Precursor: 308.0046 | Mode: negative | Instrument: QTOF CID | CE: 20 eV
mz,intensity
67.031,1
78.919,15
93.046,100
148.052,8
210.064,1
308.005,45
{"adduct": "[M-H]-", "formula": "C12H12BrN3O2", "smiles": "Cc1cc(Br)oc1C(=O)NCCc1ccnnc1", "name": "5-bromo-3-methyl-N-[2-(pyridazin-4-yl)ethyl]furan-2-carboxamide"}
